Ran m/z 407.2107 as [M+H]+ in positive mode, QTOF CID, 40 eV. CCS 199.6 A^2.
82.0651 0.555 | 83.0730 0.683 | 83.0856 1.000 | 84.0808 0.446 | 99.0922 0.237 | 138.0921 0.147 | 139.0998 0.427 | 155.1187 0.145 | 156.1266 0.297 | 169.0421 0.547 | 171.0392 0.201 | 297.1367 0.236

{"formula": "C22H31ClN2O3", "fragments": "169.0421 C9H10ClO+, 156.1266 C8H16N2O+, 139.0998 C8H13NO+, 99.0922 C5H11N2+, 84.0808 C5H10N+, 83.0856 C6H11+, 83.0730 C5H9N+, 82.0651 C5H8N+", "smiles": "Cc1cc(Cl)ccc1OC(C)C(=O)N1CCC(NC(=O)C2CCCCC2)CC1"}
